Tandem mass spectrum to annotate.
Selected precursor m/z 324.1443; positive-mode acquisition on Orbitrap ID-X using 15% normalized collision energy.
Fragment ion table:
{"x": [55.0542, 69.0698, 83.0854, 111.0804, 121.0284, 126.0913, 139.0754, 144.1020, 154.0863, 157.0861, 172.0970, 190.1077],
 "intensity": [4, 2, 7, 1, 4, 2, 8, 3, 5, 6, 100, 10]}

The [M+H]+ assignment implies a neutral mass of 324.1443 - 1.0073 = 323.1370 Da.
The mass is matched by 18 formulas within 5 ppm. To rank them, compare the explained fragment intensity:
C16H21NO6 +0.4 ppm, 100%
C9H21N7O4S -1.7 ppm, 97%
C11H22ClN5O4 +3.1 ppm, 97%
C13H22FNO7 -3.1 ppm, 97%
Candidate C16H21NO6 preferred (+0.4 ppm, RDBE 7); candidates such as C9H21N7O4S achieve the same coverage only with more heteroatom kinds.
What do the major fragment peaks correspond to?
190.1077 C8H16NO4+, loss of C8H6O2
172.0970 C8H14NO3+, loss of C8H8O3
157.0861 C8H13O3+, loss of C8H9NO3
139.0754 C8H11O2+, loss of C8H11NO4
83.0854 C6H11+, loss of C10H11NO6
Identified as Remetinostat (C16H21NO6); SMILES: COC(=O)c1ccc(OC(=O)CCCCCCC(=O)NO)cc1
